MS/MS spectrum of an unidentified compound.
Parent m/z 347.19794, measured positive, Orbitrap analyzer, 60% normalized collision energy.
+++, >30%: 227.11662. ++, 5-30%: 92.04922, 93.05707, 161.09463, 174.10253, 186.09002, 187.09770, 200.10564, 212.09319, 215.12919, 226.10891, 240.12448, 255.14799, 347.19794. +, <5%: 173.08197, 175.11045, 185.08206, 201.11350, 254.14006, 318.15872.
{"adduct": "[M+H]+", "formula": "C20H22N6", "smiles": "CCCc1cc(NCc2cccnc2)n2nc3nc(C)cc(C)c3c2n1", "name": "8,10-dimethyl-2-propyl-N-(pyridin-3-ylmethyl)pyrido[2',3':3,4]pyrazolo[1,5-a]pyrimidin-4-amine"}
